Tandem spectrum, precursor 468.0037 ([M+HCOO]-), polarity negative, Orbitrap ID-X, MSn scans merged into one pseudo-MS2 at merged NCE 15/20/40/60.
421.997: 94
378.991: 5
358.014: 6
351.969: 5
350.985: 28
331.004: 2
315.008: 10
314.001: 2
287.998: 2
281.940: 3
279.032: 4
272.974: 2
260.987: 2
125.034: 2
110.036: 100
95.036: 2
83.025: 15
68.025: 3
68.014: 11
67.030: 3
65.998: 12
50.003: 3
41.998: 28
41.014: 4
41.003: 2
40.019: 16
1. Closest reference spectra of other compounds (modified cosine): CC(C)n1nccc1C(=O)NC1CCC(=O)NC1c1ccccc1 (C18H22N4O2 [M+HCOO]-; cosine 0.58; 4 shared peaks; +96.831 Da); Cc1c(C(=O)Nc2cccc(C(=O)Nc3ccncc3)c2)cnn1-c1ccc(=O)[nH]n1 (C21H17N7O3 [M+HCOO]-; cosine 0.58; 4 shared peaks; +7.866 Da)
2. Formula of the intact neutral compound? C17H12Cl3N5O2
3. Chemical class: Benzene and substituted derivatives / Benzophenones
4. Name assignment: Carboxyamidotriazole
5. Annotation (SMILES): NC(=O)c1nnn(Cc2cc(Cl)c(C(=O)c3ccc(Cl)cc3)c(Cl)c2)c1N
